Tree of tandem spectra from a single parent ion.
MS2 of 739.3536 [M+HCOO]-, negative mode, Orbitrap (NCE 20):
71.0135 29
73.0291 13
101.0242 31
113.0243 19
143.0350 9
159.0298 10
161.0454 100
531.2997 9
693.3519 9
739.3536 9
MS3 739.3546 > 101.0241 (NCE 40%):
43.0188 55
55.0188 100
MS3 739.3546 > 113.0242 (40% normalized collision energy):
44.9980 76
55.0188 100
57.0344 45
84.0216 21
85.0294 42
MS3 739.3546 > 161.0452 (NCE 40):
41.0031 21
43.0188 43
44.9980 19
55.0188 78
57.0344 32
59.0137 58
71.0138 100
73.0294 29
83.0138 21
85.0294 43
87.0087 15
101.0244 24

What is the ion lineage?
C37H55O15- -(C33H50O12)-> C4H5O3-
C37H55O15- -(C32H50O12)-> C5H5O3-
C37H55O15- -(C31H46O10)-> C6H9O5-
{"formula": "C36H54O13", "class": "Steroids and steroid derivatives / Steroid lactones", "smiles": "C1(C)OC(OC2CCC3(C=O)C(CCC4C3CCC3(C)C(C5=CC(=O)OC5)CCC43O)C2)CC(OC)C1OC1OC(CO)C(O)C(O)C1O", "name": "Boivinide c", "reported_from": "Strophanthus boivinii"}
